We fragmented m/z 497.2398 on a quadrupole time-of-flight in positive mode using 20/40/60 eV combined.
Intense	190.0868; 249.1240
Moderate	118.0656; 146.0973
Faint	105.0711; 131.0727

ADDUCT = [2M+H]+
FORMULA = C13H16N2O3
SMILES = CC(=O)NC(C)c1cccc(N2CCOC2=O)c1
